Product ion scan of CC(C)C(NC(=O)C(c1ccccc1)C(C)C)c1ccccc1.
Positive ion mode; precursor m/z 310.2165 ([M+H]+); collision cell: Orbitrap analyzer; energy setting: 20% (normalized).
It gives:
    (91.0541 37) "C7H7+"
    (105.0698 2)
    (133.1010 100) "C10H13+"
    (178.1226 56) "C11H16NO+"
    (310.2166 28) "C21H28NO+"
